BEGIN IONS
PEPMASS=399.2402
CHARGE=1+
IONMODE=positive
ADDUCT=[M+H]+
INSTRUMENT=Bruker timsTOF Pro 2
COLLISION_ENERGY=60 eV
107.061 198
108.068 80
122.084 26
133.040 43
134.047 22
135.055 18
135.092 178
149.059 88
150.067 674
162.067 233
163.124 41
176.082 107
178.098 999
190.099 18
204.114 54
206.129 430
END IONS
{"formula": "C22H30N4O3", "name": "1-{[6-(diethylamino)pyridin-3-yl]methyl}-3-[(2,3-dihydro-1,4-benzodioxin-2-yl)methyl]-3-ethylurea", "smiles": "CCN(CC1COc2ccccc2O1)C(=O)NCc1ccc(N(CC)CC)nc1"}
